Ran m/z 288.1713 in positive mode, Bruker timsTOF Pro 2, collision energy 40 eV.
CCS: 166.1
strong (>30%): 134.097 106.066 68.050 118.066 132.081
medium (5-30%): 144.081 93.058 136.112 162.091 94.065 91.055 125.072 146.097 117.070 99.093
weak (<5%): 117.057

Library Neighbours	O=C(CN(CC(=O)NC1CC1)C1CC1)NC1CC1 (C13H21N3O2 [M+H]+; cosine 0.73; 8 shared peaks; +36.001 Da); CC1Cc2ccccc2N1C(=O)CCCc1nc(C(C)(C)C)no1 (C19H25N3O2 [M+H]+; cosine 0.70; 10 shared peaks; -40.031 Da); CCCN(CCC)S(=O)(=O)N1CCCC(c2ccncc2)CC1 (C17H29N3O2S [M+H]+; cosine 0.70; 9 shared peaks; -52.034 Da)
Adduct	[M+H]+
Formula	C16H21N3O2
Precursor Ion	C16H22N3O2+
Fragments	134.097 C9H12N+, 132.081 C9H10N+, 118.066 C8H8N+, 106.066 C7H8N+, 68.050 C4H6N+
Diagnostic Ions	91.055 = benzyl/tropylium
Smiles	CCCc1ccccc1NC(=O)C(=O)N(C)C(C)CC#N
